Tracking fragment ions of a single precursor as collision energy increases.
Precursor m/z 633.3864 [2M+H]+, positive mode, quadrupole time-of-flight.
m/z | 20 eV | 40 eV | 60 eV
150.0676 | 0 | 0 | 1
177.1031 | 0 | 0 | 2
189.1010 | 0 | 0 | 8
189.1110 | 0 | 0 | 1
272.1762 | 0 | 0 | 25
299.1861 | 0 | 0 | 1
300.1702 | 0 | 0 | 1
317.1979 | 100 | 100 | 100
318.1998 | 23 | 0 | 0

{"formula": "C17H24N4O2", "smiles": "NC(=O)c1cc(N2CCC(CN3CCCCC3=O)CC2)ccn1"}
